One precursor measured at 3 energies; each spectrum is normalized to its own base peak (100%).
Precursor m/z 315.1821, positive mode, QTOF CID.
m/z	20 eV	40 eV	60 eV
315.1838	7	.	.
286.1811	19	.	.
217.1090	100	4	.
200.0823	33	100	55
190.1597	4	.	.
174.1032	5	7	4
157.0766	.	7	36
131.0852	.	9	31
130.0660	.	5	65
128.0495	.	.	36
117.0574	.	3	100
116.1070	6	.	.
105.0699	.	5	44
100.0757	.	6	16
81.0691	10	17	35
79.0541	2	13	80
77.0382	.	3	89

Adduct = [M+H]+
Fragments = 286.1811 C16H22N4O+, 217.1090 C11H13N4O+, 200.0823 C11H10N3O+, 157.0766 C10H9N2+, 128.0495 C9H6N+, 100.0757 C5H10NO+, 81.0691 C6H9+, 79.0541 C6H7+
Formula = C17H22N4O2
Name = 3-(1-cyclopropyl-3-hydroxypropyl)-1-(4-methyl-1-phenyl-1H-pyrazol-3-yl)urea
Smiles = Cc1cn(-c2ccccc2)nc1NC(=O)NC(CCO)C1CC1
